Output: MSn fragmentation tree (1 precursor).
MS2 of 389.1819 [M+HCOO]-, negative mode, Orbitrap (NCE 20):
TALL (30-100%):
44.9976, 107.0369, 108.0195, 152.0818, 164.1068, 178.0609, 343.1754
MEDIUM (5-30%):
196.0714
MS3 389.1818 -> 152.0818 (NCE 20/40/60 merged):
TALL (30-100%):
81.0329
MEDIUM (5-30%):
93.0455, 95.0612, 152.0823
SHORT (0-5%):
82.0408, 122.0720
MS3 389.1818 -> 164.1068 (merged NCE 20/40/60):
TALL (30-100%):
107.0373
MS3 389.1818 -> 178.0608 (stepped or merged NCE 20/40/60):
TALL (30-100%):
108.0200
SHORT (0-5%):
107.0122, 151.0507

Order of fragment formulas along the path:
C19H25N4O5- -(C12H15NO4)-> C7H10N3O-
C19H25N4O5- -(C11H13O5)-> C8H12N4-
C19H25N4O5- -(C11H17NO3)-> C8H8N3O2-
Formula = C18H24N4O3
Smiles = N(C(=O)Nc1ccc(OCCCC)cc1)c1cnn(C2CCOC2)c1
